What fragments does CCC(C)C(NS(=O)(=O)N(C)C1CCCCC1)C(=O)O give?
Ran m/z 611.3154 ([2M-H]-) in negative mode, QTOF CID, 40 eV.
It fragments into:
64.9717 <0.05> [HO2S-]  148.0438 <0.33> [C5H10NO2S-]  164.0386 <0.06> [C5H10NO3S-]  192.0338 <1.00> [C6H10NO4S-]
